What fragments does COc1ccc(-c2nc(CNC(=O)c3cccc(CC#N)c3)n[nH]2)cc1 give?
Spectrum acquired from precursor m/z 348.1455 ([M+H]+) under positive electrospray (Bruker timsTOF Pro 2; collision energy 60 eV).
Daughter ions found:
[89.0389 40] "C7H5+"
[91.0420 3] "C6H5N+"
[116.0497 100] "C8H6N+"
[119.0367 4]
[134.0605 49] "C8H8NO+"
